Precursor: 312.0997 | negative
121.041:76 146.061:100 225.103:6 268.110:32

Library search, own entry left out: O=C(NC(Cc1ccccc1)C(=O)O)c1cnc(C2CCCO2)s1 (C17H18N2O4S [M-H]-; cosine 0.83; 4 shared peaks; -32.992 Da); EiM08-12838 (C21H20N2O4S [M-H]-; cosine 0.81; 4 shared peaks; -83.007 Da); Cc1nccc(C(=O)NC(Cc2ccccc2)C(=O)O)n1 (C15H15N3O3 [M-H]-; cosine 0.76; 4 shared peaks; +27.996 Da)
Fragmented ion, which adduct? [M-H]-
What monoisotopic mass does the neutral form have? 313.1063
Formula: C16H15N3O4
Which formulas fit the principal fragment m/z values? 268.110 C15H14N3O2-, 225.103 C14H13N2O-, 146.061 C9H8NO-, 121.041 C6H5N2O-
Functional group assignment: carboxylic acid, amide, benzene ring, pyridine
Compound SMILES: c1cccc(CC(NC(=O)c2cccc(C(=O)O)n2)C(N)=O)c1
Annotated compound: 6-[(1-carbamoyl-2-phenylethyl)carbamoyl]pyridine-2-carboxylic acid
Instrument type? Bruker timsTOF Pro 2
CE: 20 eV
Collision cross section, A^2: 172.9
